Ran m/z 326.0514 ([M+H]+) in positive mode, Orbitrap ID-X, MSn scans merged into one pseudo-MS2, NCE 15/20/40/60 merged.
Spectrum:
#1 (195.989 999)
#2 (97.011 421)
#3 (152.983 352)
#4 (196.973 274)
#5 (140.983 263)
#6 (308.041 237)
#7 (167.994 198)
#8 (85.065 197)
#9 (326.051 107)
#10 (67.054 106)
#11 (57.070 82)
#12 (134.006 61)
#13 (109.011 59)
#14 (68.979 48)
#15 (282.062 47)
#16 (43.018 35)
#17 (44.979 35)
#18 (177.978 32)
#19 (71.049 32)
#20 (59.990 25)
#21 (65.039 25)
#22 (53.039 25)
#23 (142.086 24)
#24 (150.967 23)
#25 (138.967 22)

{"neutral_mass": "325.0442", "precursor_ion": "C14H16NO4S2+", "fragments": "308.041 C14H14NO3S2+, 196.973 C8H5O2S2+, 195.989 C8H6NOS2+, 152.983 C7H5S2+, 140.983 C6H5S2+", "neutral_losses": "H2O (water) to 308.041", "diagnostic_ions": "57.070 = butyl cation", "formula": "C14H15NO4S2", "rdbe": "8", "groups": "carboxylic acid; amide; thiophene", "smiles": "O=C(O)c1sc2ccsc2c1CNC(=O)C1CCCCO1"}
